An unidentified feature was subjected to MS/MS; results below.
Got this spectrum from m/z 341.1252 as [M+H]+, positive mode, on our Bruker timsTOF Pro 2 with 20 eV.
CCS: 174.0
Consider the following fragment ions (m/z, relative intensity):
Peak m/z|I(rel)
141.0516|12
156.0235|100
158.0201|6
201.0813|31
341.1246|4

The [M+H]+ assignment implies a neutral mass of 341.1252 - 1.0073 = 340.1179 Da.
70 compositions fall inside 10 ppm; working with C15H18F2N4OS (+2.9 ppm; RDBE 8).
Fragments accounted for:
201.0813 C7H13N4OS+, loss of C8H6F2
141.0516 C8H7F2+, loss of C7H12N4OS
Result: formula C15H18F2N4OS, SMILES C(=O)(Cn1c(C)nnc1SC(C)c1ccc(F)cc1F)N(C)C
Because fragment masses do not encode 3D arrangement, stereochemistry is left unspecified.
